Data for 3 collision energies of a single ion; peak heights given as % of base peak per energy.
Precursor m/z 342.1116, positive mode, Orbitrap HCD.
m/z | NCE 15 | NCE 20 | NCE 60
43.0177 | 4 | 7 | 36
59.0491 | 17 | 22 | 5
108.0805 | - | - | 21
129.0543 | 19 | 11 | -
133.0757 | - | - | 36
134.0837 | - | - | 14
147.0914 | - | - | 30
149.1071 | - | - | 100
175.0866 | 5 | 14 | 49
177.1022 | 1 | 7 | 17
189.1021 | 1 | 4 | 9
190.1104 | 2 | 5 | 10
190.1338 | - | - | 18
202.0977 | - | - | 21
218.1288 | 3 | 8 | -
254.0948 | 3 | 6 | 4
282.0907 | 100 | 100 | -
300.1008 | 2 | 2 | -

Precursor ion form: [M+H]+
Write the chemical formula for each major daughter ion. 282.0907 C12H16N3O3S+, 190.1338 C11H16N3+, 190.1104 C11H14N2O+, 177.1022 C10H13N2O+, 175.0866 C10H11N2O+, 134.0837 C8H10N2+, 133.0757 C8H9N2+, 129.0543 C6H9O3+
Molecular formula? C14H19N3O5S
Structure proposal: CC(=O)OC(C)(C)C(=O)Nc1ccc2c(c1)N(C)S(=O)(=O)N2C
